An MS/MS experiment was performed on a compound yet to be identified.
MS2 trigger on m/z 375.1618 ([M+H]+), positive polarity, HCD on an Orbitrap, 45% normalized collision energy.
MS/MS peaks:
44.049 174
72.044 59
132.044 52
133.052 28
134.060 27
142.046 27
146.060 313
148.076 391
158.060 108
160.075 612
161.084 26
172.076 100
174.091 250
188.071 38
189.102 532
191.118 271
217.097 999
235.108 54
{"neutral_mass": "374.1554", "precursor_ion": "C19H21F2N4O2+", "fragments": "217.097 C12H13N2O2+; 189.102 C11H13N2O+; 160.075 C10H10NO+; 148.076 C9H10NO+; 146.060 C9H8NO+", "formula": "C19H20F2N4O2", "rdbe": "11", "groups": "urea; pyridine; piperidine; aryl fluoride", "smiles": "CC(NC(=O)N1CC2CC(C1)c1cccc(=O)n1C2)c1c(F)cncc1F"}
